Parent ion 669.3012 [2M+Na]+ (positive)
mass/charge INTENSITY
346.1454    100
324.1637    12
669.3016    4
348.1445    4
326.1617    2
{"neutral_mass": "323.1555", "formula": "C17H25NO3S", "precursor_ion": "C34H50N2NaO6S2+", "fragments": "346.1454 C17H25NNaO3S+", "instrument": "Bruker timsTOF Pro 2", "collision_energy": "20 eV", "ccs": "254.7"}
